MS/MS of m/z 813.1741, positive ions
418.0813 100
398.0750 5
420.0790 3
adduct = [2M+Na]+
formula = C18H16F3N3O2S
instrument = Bruker timsTOF Pro 2
collision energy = 40 eV
ccs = 279.2
